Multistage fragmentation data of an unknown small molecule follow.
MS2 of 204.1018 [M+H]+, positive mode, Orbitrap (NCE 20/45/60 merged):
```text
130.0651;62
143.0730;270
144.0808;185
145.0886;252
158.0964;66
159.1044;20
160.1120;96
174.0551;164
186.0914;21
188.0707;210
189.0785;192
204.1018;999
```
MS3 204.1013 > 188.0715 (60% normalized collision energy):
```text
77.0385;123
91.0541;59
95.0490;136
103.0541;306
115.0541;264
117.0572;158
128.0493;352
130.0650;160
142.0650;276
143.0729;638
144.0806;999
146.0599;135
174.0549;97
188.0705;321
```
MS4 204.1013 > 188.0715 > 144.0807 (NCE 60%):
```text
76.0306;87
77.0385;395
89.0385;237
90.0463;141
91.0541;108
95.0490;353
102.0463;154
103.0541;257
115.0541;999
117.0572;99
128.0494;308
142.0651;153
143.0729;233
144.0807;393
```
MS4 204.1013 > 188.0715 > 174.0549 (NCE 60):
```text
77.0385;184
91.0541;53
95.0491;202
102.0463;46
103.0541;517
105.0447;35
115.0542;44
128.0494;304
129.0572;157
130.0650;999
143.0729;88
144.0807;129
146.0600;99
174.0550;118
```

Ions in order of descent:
C12H14NO2+ -(CH4)-> C11H10NO2+ -(CO2)-> C10H10N+
C12H14NO2+ -(CH4)-> C11H10NO2+ -(CH2)-> C10H8NO2+
Neutral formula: C12H13NO2. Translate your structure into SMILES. CC1=Nc2cccc(C(=O)O)c2C1(C)C.
